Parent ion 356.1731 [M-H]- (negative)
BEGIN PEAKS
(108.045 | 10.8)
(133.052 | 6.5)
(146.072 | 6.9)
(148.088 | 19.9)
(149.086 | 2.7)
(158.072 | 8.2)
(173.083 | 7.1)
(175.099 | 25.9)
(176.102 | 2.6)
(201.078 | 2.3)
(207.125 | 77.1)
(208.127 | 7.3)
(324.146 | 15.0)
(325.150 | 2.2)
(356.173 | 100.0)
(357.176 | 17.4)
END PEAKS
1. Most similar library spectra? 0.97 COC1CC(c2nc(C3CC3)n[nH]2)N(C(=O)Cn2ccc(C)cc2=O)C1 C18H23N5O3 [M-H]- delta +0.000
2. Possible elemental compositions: C18H23N5O3 (+0.8 ppm), C15H32FNO3S2 (-1.1 ppm), C16H33Cl2NO3 (-9.4 ppm); 45 CHNOPSFCl formulas within 10 ppm
3. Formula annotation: C18H23N5O3
4. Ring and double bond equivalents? 10
5. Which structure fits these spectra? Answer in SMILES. COC1CC(c2nc(C3CC3)n[nH]2)N(C(=O)Cn2cccc(C)c2=O)C1
6. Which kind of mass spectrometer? Bruker timsTOF Pro 2
7. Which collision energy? 20/40/60 eV combined
8. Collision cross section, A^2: 190.9
